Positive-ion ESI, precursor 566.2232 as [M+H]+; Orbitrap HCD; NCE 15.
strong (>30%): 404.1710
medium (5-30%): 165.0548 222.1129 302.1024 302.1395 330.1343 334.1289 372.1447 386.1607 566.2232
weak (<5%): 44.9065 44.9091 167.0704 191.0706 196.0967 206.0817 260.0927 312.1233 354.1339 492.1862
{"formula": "C27H35NO12", "precursor_ion": "C27H36NO12+", "class": "Lipids and lipid-like molecules > Prenol lipids > Terpene glycosides", "np_class": "Alkaloids / Tyrosine alkaloids / Terpenoid tetrahydroisoquinoline alkaloids", "name": "Ipecoside", "smiles": "C=CC1C(OC2OC(CO)C(O)C(O)C2O)OC=C(C(=O)OC)C1CC1c2cc(O)c(O)cc2CCN1C(C)=O", "main_genus": "Carapichea"}
